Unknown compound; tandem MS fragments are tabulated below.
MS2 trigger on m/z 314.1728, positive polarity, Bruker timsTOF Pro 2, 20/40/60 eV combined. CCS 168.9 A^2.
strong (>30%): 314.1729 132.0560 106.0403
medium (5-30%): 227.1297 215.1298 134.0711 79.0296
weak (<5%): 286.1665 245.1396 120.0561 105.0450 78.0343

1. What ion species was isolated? [M+H]+
2. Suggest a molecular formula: C15H19N7O
3. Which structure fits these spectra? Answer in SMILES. OC1(Cn2ccnn2)CCCN(Cc2cn3cccnc3n2)C1
